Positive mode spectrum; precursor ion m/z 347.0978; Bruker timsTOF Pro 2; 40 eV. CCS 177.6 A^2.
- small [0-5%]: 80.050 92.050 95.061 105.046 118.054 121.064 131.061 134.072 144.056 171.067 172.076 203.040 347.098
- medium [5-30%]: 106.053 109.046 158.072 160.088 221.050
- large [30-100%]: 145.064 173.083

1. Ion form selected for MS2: [M+H]+
2. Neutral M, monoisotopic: 346.0900
3. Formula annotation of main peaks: 221.050 C9H9N4OS+; 173.083 C9H9N4+; 158.072 C9H8N3+; 109.046 C7H6F+
4. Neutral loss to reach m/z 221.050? C7H7FO
5. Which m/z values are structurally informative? 109.046 = fluorobenzyl
6. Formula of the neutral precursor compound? C16H15FN4O2S
7. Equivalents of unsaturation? 11
8. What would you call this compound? 1-(2-fluorophenyl)-N-{[6-(1H-pyrazol-1-yl)pyridin-3-yl]methyl}methanesulfonamide
9. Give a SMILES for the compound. c1ccc(CS(=O)(=O)NCc2ccc(-n3cccn3)nc2)c(F)c1
